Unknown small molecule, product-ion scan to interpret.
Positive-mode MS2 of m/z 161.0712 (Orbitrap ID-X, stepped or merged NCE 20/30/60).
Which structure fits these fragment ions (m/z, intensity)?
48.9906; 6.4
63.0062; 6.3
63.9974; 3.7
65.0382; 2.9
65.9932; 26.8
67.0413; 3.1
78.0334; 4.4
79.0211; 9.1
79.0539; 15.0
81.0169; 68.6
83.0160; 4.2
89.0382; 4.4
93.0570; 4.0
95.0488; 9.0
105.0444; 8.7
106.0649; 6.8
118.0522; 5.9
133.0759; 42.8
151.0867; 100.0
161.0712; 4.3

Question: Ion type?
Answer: [M+H-H2O]+
Question: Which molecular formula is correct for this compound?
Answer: C9H10N2O2
Question: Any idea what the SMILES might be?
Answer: O=C(O)c1ccc2c(n1)CCCN2
